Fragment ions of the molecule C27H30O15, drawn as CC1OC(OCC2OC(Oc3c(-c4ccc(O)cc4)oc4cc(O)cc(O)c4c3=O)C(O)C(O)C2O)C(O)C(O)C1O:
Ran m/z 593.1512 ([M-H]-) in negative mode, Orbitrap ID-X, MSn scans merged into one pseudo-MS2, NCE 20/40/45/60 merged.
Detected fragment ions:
intermediate [5-30%]: 183.045 185.024 229.050 257.044 [C14H9O5-]
dominant [30-100%]: 227.034 255.029 [C14H7O5-] 284.031 [C15H8O6-] 285.039 [C15H9O6-]
